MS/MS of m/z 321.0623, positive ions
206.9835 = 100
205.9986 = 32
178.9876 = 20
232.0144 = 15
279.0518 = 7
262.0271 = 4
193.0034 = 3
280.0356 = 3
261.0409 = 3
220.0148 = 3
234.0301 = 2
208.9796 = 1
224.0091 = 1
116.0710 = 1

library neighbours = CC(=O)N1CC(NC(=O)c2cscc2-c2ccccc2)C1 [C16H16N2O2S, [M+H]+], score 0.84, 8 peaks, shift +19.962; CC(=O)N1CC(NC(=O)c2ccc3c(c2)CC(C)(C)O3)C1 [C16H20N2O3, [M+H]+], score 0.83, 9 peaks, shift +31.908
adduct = [M+H]+
neutral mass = 320.0539
formula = C13H12ClF3N2O2
precursor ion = C13H13ClF3N2O2+
rdbe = 7
groups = amide, benzene ring, trifluoromethyl, aryl chloride
smiles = c1c(Cl)cc(C(=O)NC2CN(C(C)=O)C2)cc1C(F)(F)F
name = N-(1-acetylazetidin-3-yl)-3-chloro-5-(trifluoromethyl)benzamide
instrument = Bruker timsTOF Pro 2
collision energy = 40 eV
ccs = 176.9
